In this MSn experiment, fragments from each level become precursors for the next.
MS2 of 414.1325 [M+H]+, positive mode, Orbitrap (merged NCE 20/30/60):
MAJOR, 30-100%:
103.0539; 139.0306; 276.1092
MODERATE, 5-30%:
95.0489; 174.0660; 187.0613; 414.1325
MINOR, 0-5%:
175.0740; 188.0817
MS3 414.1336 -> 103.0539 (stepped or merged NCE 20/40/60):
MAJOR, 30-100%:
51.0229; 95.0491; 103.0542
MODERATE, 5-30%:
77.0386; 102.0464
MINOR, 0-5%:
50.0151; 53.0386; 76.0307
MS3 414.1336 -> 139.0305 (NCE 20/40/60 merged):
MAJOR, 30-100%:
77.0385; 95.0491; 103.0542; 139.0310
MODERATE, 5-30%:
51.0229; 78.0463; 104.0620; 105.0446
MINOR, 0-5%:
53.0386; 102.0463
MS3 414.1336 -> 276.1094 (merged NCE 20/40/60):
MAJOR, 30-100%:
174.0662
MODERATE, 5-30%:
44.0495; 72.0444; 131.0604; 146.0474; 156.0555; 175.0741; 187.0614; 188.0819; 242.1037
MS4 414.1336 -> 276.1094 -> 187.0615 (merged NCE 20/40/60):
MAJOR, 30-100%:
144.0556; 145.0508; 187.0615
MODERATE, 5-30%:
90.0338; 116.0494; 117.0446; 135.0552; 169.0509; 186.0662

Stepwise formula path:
C20H21ClN5O3+ -(C12H14ClN5O3)-> C8H7+
C20H21ClN5O3+ -(C12H13N5O3)-> C8H8Cl+
C20H21ClN5O3+ -(C8H7Cl)-> C12H14N5O3+ -(C3H7NO2)-> C9H7N4O+
formula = C20H20ClN5O3
smiles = CC(c1ccccc1Cl)N1CCN(c2cc3nc[nH]c(=O)c3cc2[N+](=O)[O-])CC1
